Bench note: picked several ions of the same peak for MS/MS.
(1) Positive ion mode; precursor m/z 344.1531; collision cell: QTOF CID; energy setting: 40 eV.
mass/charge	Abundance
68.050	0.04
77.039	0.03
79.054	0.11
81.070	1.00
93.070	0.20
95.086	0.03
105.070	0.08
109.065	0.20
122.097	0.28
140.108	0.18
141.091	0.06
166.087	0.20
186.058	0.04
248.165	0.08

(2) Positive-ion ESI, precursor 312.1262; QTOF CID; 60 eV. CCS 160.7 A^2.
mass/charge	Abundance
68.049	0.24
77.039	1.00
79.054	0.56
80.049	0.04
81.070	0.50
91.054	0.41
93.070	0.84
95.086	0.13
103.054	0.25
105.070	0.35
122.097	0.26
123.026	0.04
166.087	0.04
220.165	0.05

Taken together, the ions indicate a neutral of 343.1458 from 344.1531 as [M+H]+, 343.1451 from 312.1262 as [M+H-CH3OH]+.
Question: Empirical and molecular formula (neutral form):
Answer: C16H25NO5S
Question: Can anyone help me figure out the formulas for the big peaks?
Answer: from the [M+H]+ precursor, 140.108 C8H14NO+, 122.097 C8H12N+, 109.065 C7H9O+, 93.070 C7H9+, 81.070 C6H9+
Question: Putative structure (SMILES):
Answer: COC(=O)C1CCCCC1S(=O)(=O)N1CC2CC3CC2C1C3O
Question: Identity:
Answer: methyl 2-({2-hydroxy-4-azatricyclo[4.2.1.0,3,7]nonan-4-yl}sulfonyl)cyclohexane-1-carboxylate
